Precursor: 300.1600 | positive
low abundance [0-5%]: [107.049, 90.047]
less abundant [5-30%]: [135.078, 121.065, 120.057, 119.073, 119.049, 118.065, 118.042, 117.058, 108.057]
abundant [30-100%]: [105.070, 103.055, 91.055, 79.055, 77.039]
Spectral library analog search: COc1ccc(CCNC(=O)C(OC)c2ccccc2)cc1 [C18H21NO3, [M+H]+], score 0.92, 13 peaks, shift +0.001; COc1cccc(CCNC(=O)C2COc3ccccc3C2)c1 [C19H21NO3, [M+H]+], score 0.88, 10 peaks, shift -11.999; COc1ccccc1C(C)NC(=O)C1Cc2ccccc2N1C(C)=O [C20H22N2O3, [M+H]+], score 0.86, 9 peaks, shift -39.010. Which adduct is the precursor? [M+H]+. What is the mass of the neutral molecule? 299.1521. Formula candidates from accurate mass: C11H21N7OS (-0.4 ppm), C18H21NO3 (+1.9 ppm), C10H25N3O5S (+4.1 ppm), C8H22FN7O2S (-4.2 ppm), C16H18FN5 (-6.4 ppm); 25 CHNOPSFCl formulas within 10 ppm. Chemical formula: C18H21NO3. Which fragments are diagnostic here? 91.055 = benzyl/tropylium; 77.039 = phenyl. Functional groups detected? amide, methoxy, benzene ring. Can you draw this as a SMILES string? c1cccc(OC)c1CCNC(=O)C(OC)c1ccccc1. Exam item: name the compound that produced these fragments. 2-methoxy-N-[2-(2-methoxyphenyl)ethyl]-2-phenylacetamide. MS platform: Bruker timsTOF Pro 2. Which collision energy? 60 eV. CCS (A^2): 246.0.
